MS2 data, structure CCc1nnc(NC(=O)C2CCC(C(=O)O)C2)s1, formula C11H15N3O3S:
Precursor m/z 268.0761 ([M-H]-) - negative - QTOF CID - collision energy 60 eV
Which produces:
# major, > 30 %
72.987,137.073
# moderate, 5–30 %
138.055 [C7H8NO2-],181.064
# minor, ≤ 5 %
68.004,88.022,95.024,128.031 [C4H6N3S-]
Ion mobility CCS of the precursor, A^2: 162.2
